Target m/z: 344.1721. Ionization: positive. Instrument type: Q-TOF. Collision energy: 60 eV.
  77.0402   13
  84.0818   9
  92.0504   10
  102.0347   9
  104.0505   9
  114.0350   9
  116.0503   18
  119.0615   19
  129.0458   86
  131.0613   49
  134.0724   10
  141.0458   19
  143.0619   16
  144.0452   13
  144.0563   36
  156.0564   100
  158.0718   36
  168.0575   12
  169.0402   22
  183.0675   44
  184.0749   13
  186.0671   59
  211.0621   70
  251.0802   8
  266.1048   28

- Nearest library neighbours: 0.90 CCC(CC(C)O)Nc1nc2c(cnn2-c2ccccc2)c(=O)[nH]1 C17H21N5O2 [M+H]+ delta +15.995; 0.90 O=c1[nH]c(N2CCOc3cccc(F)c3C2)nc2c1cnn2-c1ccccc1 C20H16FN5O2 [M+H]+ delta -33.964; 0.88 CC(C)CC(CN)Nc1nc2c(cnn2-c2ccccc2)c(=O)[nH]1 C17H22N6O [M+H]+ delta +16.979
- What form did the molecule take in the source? [M+H]+
- Which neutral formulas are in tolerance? C17H21N5O3 (+1.1 ppm), C17H29NO2S2 (+2.5 ppm), C12H30ClN5S2 (+5.0 ppm), C14H25N5O3S (-8.7 ppm); 42 CHNOPSFCl formulas within 10 ppm
- Determine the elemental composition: C17H21N5O3
- Molecular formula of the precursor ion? C17H22N5O3+
- Characteristic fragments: 77.0402 = phenyl
- Assigned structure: COCCC(C)(O)CNc1nc2c(cnn2-c2ccccc2)c(=O)[nH]1
